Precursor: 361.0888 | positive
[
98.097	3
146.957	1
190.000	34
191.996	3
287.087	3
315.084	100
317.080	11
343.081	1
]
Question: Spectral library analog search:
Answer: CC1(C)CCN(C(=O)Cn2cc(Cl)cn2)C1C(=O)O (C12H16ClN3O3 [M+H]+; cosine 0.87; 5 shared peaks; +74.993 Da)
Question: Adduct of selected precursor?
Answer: [M+H]+
Question: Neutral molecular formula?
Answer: C14H20N2O5S2
Question: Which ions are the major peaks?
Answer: 315.084 C13H19N2O3S2+, 191.996 C5H6NO5S+, 190.000 C6H8NO2S2+, 98.097 C6H12N+
Question: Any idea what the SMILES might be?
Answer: CN(CC(=O)NC1(C(=O)O)CCCCC1)S(=O)(=O)c1cccs1
Question: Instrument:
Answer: Bruker timsTOF Pro 2
Question: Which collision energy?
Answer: 20 eV
Question: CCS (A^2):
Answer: 176.2
